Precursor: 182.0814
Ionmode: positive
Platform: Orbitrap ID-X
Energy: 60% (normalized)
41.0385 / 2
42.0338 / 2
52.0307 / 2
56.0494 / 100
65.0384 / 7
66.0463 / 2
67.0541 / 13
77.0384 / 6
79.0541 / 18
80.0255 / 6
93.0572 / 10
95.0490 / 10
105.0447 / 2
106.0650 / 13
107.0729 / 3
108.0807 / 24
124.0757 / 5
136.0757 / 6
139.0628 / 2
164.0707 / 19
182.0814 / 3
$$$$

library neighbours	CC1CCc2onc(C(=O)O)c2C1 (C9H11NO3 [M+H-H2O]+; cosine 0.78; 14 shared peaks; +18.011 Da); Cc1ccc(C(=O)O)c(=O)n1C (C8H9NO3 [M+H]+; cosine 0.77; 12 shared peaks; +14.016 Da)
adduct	[M+H]+
neutral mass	181.0739
formula	C9H11NO3
smiles	Cc1cc(C)n(C)c(=O)c1C(=O)O
